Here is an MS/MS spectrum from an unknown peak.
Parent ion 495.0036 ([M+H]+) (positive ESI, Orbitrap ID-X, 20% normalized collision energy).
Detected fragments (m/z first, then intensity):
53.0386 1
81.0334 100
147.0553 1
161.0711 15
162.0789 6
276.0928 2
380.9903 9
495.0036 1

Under [M+H]+, neutral M equals 495.0036 - 1.0073 = 493.9963 Da.
The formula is C20H19BrN2O4S2 (-1.3 ppm, RDBE 12).
MS2 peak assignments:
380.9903 C15H14BrN2O3S+, loss of C5H6OS
162.0789 C9H10N2O+, loss of C11H10BrO3S2
161.0711 C9H9N2O+, loss of C11H11BrO3S2
81.0334 C5H5O+, loss of C15H15BrN2O3S2
Substructures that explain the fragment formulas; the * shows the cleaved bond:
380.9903 *Cc1cc(C=NNS(=O)(=O)c2ccc(Br)cc2)ccc1OC
162.0789 *Cc1cc(C=NN*)ccc1OC
161.0711 *Cc1cc(C=NN*)ccc1OC
81.0334 *Cc1ccco1
Pretty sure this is COc1ccc(C=NNS(=O)(=O)c2ccc(Br)cc2)cc1CSCc1ccco1 - formula checks out as C20H19BrN2O4S2.
